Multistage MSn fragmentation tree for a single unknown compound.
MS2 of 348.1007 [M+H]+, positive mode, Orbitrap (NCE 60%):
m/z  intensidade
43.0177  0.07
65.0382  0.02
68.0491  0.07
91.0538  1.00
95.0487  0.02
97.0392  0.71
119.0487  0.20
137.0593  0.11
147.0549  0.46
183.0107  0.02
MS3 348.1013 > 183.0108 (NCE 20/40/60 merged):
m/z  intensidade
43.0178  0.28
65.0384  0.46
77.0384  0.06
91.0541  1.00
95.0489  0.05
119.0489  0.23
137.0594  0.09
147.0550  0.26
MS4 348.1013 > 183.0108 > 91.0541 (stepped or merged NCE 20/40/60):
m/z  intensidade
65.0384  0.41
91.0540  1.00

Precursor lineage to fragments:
C16H18N3O4S+ -(C8H11N3O)-> C8H7O3S+ -(CO3S)-> C7H7+
{"formula": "C16H17N3O4S", "smiles": "CC(=O)c1ccc(S(=O)(=O)N2CCC(Oc3ncccn3)C2)cc1"}
